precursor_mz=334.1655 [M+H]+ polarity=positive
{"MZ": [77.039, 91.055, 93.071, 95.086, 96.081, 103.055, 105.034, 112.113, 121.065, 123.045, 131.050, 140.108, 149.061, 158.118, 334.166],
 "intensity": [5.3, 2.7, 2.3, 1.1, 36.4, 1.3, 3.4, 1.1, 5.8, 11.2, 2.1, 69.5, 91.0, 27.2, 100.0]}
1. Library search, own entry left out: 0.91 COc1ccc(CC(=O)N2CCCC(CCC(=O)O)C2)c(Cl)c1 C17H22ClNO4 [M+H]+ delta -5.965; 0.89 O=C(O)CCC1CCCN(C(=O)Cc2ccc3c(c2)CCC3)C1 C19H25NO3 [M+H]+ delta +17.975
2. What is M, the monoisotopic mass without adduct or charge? 333.1576
3. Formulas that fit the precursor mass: C18H23NO5 (+1.8 ppm), C11H21ClFN9 (-3.1 ppm), C13H24ClN5O3 (+4.4 ppm), C8H22ClF2N9O (-6.5 ppm), C8H25Cl2N9O (+6.9 ppm); 37 CHNOPSFCl formulas within 10 ppm
4. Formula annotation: C18H23NO5
5. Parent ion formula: C18H24NO5+
6. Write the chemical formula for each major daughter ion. 158.118 C8H16NO2+; 149.061 C9H9O2+; 140.108 C8H14NO+; 123.045 C7H7O2+; 121.065 C8H9O+; 105.034 C7H5O+; 96.081 C6H10N+; 77.039 C6H5+
7. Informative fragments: 91.055 = benzyl/tropylium; 77.039 = phenyl
8. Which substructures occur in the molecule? carboxylic acid, amide, benzene ring, piperidine
9. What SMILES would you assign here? O=C(O)CCC1CCCN(C(=O)Cc2ccc3c(c2)OCCO3)C1
10. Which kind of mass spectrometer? Bruker timsTOF Pro 2
11. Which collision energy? stepped 20/40/60 eV
12. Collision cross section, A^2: 179.1
